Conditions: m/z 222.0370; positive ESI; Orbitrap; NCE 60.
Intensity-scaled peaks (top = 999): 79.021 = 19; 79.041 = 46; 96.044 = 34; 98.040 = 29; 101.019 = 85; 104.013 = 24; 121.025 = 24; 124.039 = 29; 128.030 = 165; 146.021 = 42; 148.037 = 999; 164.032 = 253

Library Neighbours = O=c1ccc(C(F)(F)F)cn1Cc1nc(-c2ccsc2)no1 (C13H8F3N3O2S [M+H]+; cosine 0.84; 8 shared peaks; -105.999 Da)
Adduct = [M+H]+
Candidate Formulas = C5H11Cl2F2N3 (-0.4 ppm), C14H7NS (-0.9 ppm), C8H6F3NO3 (-1.1 ppm), C6H11N3O2S2 (+2.1 ppm), C11H5F2NO2 (+4.0 ppm)
Formula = C8H6F3NO3
Precursor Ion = C8H7F3NO3+
Fragments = 164.032 C6H5F3NO+; 148.037 C6H5F3N+; 128.030 C6H4F2N+
Groups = carboxylic acid; pyridine; trifluoromethyl
Smiles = O=C(O)Cn1cc(C(F)(F)F)ccc1=O
